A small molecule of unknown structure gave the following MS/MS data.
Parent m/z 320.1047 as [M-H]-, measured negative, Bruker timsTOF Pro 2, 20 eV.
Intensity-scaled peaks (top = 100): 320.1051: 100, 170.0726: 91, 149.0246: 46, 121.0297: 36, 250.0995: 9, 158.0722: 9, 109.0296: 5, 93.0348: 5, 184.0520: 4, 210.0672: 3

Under [M-H]-, neutral M equals 320.1047 + 1.0073 = 321.1120 Da.
Only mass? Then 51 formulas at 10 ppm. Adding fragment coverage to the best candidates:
C11H15N9OS -0.2 ppm, 100%
C15H16FN3O4 -1.6 ppm, 100%
C18H15N3O3 +2.0 ppm, 100%
C16H20NO4P -3.2 ppm, 100%
C17H20ClNO3 -3.7 ppm, 100%
Result: C18H15N3O3 (+2.0 ppm, RDBE 13). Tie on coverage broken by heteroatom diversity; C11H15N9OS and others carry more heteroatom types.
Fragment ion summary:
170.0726 C10H8N3-, loss of C8H6O3
158.0722 C9H8N3-, loss of C9H6O3
149.0246 C8H5O3-, loss of C10H9N3
121.0297 C7H5O2-, loss of C11H9N3O
109.0296 C6H5O2-, loss of C12H9N3O
It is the C18H15N3O3 compound drawn as O1CC(C(=O)Nc2cc(-c3ccccc3)n[nH]2)Oc2ccccc21.
